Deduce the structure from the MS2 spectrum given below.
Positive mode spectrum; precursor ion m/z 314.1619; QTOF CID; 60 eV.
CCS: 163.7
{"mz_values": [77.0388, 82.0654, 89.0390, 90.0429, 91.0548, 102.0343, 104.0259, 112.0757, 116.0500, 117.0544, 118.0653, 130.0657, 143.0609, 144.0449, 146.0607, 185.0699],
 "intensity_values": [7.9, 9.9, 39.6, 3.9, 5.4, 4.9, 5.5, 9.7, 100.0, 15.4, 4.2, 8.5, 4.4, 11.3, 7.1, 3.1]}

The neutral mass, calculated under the [M+H]+ assumption, is 314.1619 - 1.0073 = 313.1546 Da.
Neutral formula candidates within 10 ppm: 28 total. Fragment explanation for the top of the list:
C13H20FN5O3 -1.3 ppm, 82%
C16H19N5O2 +2.4 ppm, 88%
C14H24N3O3P -2.9 ppm, 82%
Fragments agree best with C16H19N5O2, which has 10 rings plus double bonds and a +2.4 ppm error.
My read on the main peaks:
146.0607 C9H8NO+, loss of C7H12N4O
144.0449 C9H6NO+, loss of C7H14N4O
130.0657 C9H8N+, loss of C7H12N4O2
116.0500 C8H6N+, loss of C8H14N4O2
112.0757 C6H10NO+, loss of C10H10N4O
91.0548 C7H7+, loss of C9H13N5O2
89.0390 C7H5+, loss of C9H15N5O2
82.0654 C5H8N+, loss of C11H12N4O2
77.0388 C6H5+, loss of C10H15N5O2; phenyl
Best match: CN1CCOC2CN(C(=O)c3ccccc3-n3ccnn3)CC21 [C16H19N5O2]
